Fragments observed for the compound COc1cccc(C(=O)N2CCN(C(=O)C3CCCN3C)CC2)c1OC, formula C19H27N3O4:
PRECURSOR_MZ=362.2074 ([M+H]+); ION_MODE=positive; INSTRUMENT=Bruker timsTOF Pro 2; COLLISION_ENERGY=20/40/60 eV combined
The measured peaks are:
strong (>30%): 84.0811 [C5H10N+] 362.2081 [C19H28N3O4+]
medium (5-30%): 82.0655 [C5H8N+] 165.0556 [C9H9O3+]
